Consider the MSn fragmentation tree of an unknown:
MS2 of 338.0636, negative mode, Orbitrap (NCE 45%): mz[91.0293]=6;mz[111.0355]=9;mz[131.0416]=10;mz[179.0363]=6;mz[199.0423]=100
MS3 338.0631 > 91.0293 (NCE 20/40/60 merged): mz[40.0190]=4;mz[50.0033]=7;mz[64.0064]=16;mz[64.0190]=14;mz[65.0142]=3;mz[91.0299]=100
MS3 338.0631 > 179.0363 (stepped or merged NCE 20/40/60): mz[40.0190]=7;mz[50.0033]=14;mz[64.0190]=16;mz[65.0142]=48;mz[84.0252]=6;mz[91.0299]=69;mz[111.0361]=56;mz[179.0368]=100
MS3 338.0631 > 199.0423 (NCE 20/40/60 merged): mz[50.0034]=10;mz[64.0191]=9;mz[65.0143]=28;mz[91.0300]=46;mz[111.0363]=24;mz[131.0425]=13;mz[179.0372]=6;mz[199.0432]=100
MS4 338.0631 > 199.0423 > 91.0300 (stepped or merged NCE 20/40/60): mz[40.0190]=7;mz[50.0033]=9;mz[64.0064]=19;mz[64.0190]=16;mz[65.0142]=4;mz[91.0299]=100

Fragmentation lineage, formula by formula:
C12H10F2N7OS- -(C7H7F2N5OS)-> C5H3N2-
By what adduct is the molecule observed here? [M-H]-. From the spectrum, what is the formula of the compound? C12H11F2N7OS. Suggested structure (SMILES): Cn1cc(-c2nsc(NC(=O)c3ccn(CC(F)F)n3)n2)cn1.
